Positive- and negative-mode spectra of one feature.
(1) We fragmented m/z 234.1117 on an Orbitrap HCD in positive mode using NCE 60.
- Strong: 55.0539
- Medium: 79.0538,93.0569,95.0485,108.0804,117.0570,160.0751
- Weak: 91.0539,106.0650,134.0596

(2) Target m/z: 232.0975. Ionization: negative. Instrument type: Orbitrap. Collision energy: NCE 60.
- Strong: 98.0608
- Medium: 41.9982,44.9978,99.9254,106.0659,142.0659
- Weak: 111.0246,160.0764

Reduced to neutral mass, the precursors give 233.1044 from 234.1117 as [M+H]+; 233.1048 from 232.0975 as [M-H]-.
Which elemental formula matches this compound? C13H15NO3. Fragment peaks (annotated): from the [M-H]- precursor, 142.0659 C10H8N-; 106.0659 C7H8N-; 98.0608 C5H8NO-; 44.9978 CHO2-; 41.9982 CNO-. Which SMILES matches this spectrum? C1CCC1C(=O)Nc1cc(C(=O)O)ccc1C.
